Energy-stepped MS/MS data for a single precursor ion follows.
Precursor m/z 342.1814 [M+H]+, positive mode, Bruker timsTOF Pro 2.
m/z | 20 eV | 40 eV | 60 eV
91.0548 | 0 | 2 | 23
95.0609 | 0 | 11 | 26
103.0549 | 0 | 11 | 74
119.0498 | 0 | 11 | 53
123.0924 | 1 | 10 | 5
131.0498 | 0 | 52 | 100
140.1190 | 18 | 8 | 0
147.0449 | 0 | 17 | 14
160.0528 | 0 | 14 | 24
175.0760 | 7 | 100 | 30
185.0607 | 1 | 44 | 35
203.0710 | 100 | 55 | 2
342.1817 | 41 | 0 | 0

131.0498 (C9H7O+) becomes the base peak at high energy, while 203.0710 (C12H11O3+) holds that role at low energy.
Question: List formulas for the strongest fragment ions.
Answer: 203.0710 C12H11O3+; 185.0607 C12H9O2+; 175.0760 C11H11O2+; 147.0449 C9H7O2+; 140.1190 C7H14N3+; 131.0498 C9H7O+; 119.0498 C8H7O+; 103.0549 C8H7+
Question: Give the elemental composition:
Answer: C19H23N3O3
Question: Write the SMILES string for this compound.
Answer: Cc1[nH]ncc1CCCNC(=O)C1CC1c1ccc2c(c1)OCCO2
